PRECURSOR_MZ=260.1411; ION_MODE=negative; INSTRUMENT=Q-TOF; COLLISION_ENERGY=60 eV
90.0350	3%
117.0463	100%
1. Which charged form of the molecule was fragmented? [M-H]-
2. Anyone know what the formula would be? C14H19N3O2
3. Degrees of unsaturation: 7
4. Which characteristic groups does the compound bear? amide, alcohol, benzene ring, imidazole
5. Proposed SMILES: CC(C)CC(CO)NC(=O)c1nc2ccccc2[nH]1
